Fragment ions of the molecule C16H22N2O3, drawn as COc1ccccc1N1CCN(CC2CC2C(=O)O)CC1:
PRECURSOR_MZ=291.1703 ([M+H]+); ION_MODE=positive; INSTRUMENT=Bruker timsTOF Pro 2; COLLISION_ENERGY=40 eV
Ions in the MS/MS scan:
s (30-100%) | 150.092 [C9H12NO+]
m (5-30%) | 118.065 [C8H8N+]; 120.045 [C7H6NO+]; 121.052 [C7H7NO+]; 134.060 [C8H8NO+]; 135.068 [C8H9NO+]; 190.110 [C11H14N2O+]
w (0-5%) | 81.034 [C5H5O+]; 91.055 [C7H7+]; 94.066 [C6H8N+]; 119.073 [C8H9N+]; 124.076 [C7H10NO+]; 148.076 [C9H10NO+]; 162.091 [C10H12NO+]; 175.088 [C10H11N2O+]; 193.134 [C11H17N2O+]; 291.172 [C16H23N2O3+]
